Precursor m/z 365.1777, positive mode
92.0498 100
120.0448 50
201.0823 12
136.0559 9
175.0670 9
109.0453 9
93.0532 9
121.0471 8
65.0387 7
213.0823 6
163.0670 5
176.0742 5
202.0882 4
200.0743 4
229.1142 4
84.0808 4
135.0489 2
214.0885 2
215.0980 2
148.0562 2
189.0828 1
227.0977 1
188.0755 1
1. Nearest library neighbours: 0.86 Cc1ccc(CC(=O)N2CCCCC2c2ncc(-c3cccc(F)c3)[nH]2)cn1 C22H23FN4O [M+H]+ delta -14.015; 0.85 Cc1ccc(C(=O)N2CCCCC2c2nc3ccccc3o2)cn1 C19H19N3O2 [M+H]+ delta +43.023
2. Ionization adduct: [M+H]+
3. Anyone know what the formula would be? C21H21FN4O
4. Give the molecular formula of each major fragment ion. 201.0823 C12H10FN2+, 175.0670 C10H8FN2+, 120.0448 C7H6NO+, 109.0453 C7H6F+, 92.0498 C6H6N+
5. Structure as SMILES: c1(C(=O)N2CCCCC2c2ncc(-c3cccc(F)c3)[nH]2)ccc(C)nc1
6. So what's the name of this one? 5-{2-[5-(3-fluorophenyl)-1H-imidazol-2-yl]piperidine-1-carbonyl}-2-methylpyridine
7. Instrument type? Bruker timsTOF Pro 2
8. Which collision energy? 60 eV
9. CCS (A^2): 193.2
